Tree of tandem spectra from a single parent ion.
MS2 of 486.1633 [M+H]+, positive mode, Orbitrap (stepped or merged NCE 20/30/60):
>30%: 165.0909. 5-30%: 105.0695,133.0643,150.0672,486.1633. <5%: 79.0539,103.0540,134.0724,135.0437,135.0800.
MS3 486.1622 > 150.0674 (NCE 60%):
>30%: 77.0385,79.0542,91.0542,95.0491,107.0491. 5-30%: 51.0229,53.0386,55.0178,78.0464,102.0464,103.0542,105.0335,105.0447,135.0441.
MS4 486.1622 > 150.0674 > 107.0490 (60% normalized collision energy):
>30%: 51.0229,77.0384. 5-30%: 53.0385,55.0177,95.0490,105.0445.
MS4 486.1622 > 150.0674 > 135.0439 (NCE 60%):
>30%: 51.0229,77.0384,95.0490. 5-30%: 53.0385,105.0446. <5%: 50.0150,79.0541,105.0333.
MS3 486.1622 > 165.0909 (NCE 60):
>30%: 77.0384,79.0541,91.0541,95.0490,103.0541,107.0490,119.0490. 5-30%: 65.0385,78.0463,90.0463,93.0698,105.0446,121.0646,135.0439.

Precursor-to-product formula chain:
C25H23F3N3O4+ -(C15H10F3N3O2)-> C10H13O2+
FORMULA	C25H22F3N3O4
SMILES	COc1ccc(CCn2c(=O)c3ncccc3n(Cc3cccc(C(F)(F)F)c3)c2=O)cc1OC
